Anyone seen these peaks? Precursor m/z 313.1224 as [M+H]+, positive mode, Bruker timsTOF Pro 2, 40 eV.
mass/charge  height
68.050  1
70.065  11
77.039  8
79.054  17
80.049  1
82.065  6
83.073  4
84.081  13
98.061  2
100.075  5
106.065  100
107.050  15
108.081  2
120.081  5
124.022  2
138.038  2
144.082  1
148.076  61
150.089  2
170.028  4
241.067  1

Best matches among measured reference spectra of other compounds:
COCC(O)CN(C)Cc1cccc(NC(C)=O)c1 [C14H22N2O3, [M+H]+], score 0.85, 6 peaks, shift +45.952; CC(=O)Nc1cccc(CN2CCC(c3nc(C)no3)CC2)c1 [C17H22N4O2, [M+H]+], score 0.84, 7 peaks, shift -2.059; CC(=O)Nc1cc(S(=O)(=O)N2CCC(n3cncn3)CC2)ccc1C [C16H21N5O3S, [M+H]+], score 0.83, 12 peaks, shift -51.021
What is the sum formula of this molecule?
C14H20N2O4S
Key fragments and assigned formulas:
148.076 C9H10NO+; 120.081 C8H10N+; 106.065 C7H8N+; 100.075 C5H10NO+; 84.081 C5H10N+; 82.065 C5H8N+; 77.039 C6H5+; 70.065 C4H8N+
Hallmark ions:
77.039 = phenyl, 70.065 = pyrrolinium (proline/pyrrolidine immonium)
Proposed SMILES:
CC(=O)Nc1ccc(C)c(S(=O)(=O)N2CCCC2CO)c1
Compound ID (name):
N-(3-{[2-(hydroxymethyl)pyrrolidin-1-yl]sulfonyl}-4-methylphenyl)acetamide
